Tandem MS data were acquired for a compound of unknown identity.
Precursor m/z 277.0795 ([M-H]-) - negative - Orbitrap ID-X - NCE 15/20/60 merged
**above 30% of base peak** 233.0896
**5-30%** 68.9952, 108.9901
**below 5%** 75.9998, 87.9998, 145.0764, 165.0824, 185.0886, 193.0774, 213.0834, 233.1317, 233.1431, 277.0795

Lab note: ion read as [M-H]-, so M = 277.0795 + 1.0073 = 278.0868 Da.
19 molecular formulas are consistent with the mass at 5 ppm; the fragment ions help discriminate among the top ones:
C6H14ClF3N6O -0.7 ppm, 31%
C9H10N8O3 -2.9 ppm, 67%
C9H15F5N2S -3.0 ppm, 10%
C11H13F3N2O3 -3.8 ppm, 99%
m/z 68.9952 is explained by C11H13F3N2O3 as CF3-; no subformula of C9H10N8O3 matches it.
Looks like C11H13F3N2O3 is the answer: fragments fit, -3.8 ppm, RDBE 5.
Product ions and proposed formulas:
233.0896 C10H12F3N2O-, loss of carbon dioxide (CO2)
68.9952 CF3-, loss of C10H12N2O3
Substructure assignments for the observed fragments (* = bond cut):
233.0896 *c1oc(N2CCCC(C)C2)nc1C(F)(F)F
68.9952 *C(F)(F)F
The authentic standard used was 2-(3-Methylpiperidin-1-yl)-4-(trifluoromethyl)oxazole-5-carboxylic acid, C11H13F3N2O3, SMILES CC1CCCN(c2nc(C(F)(F)F)c(C(=O)O)o2)C1.
